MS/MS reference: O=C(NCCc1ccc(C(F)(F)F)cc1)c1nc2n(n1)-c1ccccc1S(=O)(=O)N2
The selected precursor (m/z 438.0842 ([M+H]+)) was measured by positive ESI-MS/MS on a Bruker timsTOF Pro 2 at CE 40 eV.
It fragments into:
- LOW: 117.0454	131.0612	147.0667	157.0514
- MID: 132.0563	133.0456	145.0408	159.0673	173.0579	175.0619	185.0466	201.0418	223.0293	267.0194
- HIGH: 153.0515	249.0087
